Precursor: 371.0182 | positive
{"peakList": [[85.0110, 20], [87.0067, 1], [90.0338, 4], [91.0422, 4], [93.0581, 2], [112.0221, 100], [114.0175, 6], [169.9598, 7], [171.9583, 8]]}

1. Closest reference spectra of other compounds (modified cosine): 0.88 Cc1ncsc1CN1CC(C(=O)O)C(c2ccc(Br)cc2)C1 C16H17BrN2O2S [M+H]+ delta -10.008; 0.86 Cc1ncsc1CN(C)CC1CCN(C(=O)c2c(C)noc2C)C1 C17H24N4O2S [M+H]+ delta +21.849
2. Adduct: [M+H]+
3. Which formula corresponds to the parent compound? C13H15BrN4O2S
4. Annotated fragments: 169.9598 C6H5BrN+, 112.0221 C5H6NS+, 91.0422 C6H5N+
5. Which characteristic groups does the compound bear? methoxy; urea; pyridine; thiazole; aryl bromide
6. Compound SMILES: COc1ncc(Br)cc1CNC(=O)NC(C)c1cscn1
7. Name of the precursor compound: 1-[(5-bromo-2-methoxypyridin-3-yl)methyl]-3-[1-(1,3-thiazol-4-yl)ethyl]urea
8. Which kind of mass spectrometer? Bruker timsTOF Pro 2
9. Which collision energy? 60 eV
10. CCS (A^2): 175.0
